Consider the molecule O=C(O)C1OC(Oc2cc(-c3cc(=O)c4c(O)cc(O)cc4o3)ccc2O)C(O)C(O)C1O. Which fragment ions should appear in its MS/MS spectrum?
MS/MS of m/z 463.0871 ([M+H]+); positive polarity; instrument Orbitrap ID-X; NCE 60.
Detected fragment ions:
<p m="153.018" h="7"/> <p m="287.055" h="100"/>
